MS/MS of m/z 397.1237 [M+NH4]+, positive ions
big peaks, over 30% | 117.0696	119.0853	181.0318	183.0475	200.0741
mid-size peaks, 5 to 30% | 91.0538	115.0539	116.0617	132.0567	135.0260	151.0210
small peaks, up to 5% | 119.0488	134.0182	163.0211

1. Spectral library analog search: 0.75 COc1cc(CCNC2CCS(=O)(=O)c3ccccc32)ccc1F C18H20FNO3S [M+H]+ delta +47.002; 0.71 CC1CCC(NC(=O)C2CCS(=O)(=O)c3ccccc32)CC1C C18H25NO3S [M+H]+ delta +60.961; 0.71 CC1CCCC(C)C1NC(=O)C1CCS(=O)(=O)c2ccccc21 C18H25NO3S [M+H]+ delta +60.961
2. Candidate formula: C18H21NO4S2
3. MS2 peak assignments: 200.0741 C9H14NO2S+, 183.0475 C9H11O2S+, 181.0318 C9H9O2S+, 119.0853 C9H11+, 117.0696 C9H9+
4. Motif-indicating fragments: 91.0538 = benzyl/tropylium
5. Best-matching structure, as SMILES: Cc1ccc(CCS(=O)(=O)NC2CS(=O)(=O)Cc3ccccc32)cc1
6. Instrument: Orbitrap ID-X
7. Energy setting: NCE 15/20/60 merged
